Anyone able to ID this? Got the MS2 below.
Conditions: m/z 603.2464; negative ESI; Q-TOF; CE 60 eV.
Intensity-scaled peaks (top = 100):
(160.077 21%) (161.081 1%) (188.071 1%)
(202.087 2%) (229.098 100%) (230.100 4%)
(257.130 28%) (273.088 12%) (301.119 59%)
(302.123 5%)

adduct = [2M-H]-
formula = C16H18N2O4
smiles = O=C(NC1(C(=O)O)CCC1)c1ccc(N2CCCC2=O)cc1
